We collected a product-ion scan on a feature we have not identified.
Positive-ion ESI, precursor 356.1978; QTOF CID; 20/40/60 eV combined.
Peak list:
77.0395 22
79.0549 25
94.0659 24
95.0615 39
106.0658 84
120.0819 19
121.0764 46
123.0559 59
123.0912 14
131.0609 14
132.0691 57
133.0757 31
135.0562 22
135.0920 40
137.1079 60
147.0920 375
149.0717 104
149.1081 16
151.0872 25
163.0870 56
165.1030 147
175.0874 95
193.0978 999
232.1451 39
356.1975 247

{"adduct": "[M+H]+", "formula": "C20H25N3O3", "smiles": "CC1COc2ccccc2CN1C(=O)c1cn(C)nc1C1CCOCC1"}
